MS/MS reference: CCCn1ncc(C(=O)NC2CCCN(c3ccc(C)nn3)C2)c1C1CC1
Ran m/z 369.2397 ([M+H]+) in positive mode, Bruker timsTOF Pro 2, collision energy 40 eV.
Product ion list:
[80.0503,6] = C5H6N+
[107.0609,28] = C6H7N2+
[135.0561,14] = C7H7N2O+
[149.1080,99] = C9H13N2+
[176.1191,10] = C10H14N3+
[177.1030,100] = C10H13N2O+
[219.1252,7] = C11H15N4O+
CCS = 193.2
